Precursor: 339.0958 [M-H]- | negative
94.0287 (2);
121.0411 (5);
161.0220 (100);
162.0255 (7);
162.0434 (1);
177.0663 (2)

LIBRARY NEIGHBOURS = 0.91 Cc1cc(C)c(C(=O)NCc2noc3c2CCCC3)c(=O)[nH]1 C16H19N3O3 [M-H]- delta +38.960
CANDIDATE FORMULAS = C16H15F3N2O3 (-1.2 ppm), C19H14F2N2O2 (+2.2 ppm), C16H18ClF5 (+4.0 ppm); 91 CHNOPSFCl formulas within 10 ppm
FORMULA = C16H15F3N2O3
FRAGMENTS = 161.0220 C7H4F3O-; 121.0411 C6H5N2O-
GROUPS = amide, benzene ring, pyridine, trifluoromethyl
SMILES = CC(Oc1ccccc1C(F)(F)F)C(=O)NCc1ccnc(O)c1
INSTRUMENT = Bruker timsTOF Pro 2
COLLISION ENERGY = 40 eV
CCS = 171.4
